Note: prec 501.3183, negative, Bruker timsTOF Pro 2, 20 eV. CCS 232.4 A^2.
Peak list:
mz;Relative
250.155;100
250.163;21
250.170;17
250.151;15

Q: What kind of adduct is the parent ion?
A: [2M-H]-
Q: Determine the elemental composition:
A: C13H21N3O2
